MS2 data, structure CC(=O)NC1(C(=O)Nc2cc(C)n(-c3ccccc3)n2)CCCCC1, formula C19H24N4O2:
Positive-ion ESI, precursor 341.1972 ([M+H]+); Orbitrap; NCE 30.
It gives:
98.0963 ... 30 C6H12N+ | 140.1069 ... 49 C8H14NO+ | 174.1027 ... 100 C10H12N3+ | 198.1025 ... 14 C12H12N3+ | 295.1929 ... 2 C18H23N4+ | 323.1868 ... 21 C19H23N4O+ | 341.1967 ... 3 C19H25N4O2+
